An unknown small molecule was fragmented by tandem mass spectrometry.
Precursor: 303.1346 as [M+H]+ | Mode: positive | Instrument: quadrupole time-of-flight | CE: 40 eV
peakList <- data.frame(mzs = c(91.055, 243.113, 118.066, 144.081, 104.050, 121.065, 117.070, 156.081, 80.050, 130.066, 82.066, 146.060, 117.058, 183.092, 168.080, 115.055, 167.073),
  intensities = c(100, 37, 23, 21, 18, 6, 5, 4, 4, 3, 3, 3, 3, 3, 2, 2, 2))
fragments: 243.113 C14H15N2O2+, 118.066 C8H8N+, 91.055 C7H7+
formula: C16H18N2O4
groups: amide, alcohol, methoxy, benzene ring
smiles: COC(C(=O)N1CC(c2cc(CO)on2)C1)c1ccccc1
